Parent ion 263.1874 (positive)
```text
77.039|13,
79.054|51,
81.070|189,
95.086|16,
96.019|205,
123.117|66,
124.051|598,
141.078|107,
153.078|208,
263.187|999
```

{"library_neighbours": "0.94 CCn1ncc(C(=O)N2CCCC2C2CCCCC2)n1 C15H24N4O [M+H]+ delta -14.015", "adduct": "[M+H]+", "formula": "C14H22N4O", "smiles": "CCn1ncc(C(=O)N2CCCC23CCCCC3)n1", "instrument": "Bruker timsTOF Pro 2", "collision_energy": "stepped 20/40/60 eV", "ccs": "161.7"}
